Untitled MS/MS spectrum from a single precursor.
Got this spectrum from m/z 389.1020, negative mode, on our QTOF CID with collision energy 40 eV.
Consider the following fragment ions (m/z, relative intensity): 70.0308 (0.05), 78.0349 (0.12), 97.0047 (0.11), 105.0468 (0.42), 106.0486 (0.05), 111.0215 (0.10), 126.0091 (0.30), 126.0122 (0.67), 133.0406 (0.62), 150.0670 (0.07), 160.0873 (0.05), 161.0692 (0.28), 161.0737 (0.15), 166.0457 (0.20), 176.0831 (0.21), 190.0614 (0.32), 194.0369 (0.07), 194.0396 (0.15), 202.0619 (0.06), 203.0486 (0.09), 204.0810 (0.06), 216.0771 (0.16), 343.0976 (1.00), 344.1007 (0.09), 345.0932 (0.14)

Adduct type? [M+HCOO]-. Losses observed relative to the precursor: CH2O2 (formic acid from the adduct) to 343.0976. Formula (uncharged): C17H17ClN4O2. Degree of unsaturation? 11. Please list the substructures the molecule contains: lactam; urea; benzene ring; pyridine; aryl chloride. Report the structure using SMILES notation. O=C(NCc1ccncc1)NC1CCN(c2ccc(Cl)cc2)C1=O.
